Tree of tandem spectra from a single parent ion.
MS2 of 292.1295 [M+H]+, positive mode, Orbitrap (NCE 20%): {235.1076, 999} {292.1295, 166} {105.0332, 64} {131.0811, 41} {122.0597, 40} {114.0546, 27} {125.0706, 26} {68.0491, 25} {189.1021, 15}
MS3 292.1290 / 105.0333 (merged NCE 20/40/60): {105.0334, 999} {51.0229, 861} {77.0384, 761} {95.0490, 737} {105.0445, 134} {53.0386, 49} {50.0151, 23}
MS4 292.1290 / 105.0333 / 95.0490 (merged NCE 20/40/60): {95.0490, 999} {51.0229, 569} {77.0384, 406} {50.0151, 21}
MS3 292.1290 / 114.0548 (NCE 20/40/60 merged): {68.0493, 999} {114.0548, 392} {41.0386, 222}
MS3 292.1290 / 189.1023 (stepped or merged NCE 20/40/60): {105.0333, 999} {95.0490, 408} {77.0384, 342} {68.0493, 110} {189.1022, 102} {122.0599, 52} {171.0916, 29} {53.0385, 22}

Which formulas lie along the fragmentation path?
C14H18N3O4+, minus C7H13N3O3 gives C7H5O+
C14H18N3O4+, minus C9H10N2O2 gives C5H8NO2+
C14H18N3O4+, minus C3H5NO3 gives C11H13N2O+
Q: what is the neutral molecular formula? C14H17N3O4. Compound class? Organic acids and derivatives / Carboxylic acids and derivatives. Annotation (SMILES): NCC(=O)N1CC(NC(=O)c2ccccc2)CC1C(=O)O. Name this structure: Danegaptide.
